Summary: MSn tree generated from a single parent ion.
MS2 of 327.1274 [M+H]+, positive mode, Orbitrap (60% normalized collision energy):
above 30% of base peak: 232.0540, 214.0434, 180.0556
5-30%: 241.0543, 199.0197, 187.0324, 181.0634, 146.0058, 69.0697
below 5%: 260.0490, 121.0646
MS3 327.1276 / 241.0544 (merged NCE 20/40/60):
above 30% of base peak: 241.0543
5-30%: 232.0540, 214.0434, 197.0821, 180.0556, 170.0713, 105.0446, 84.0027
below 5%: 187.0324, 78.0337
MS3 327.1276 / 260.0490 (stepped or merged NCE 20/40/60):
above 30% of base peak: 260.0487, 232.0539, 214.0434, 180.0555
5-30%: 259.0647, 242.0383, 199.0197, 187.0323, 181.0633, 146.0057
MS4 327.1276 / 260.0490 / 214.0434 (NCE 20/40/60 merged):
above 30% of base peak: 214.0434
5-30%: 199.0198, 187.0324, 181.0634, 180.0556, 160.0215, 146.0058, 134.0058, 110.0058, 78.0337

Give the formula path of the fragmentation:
C17H19N4OS+, minus C5H10O gives C12H9N4S+
FORMULA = C17H18N4OS
NAME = N-CYCLOPENTYL-7-METHYL-2-(THIOPHEN-2-YL)PYRAZOLO[1,5-A]PYRIMIDINE-5-CARBOXAMIDE
SMILES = Cc1cc(C(=O)NC2CCCC2)nc2cc(-c3cccs3)nn12
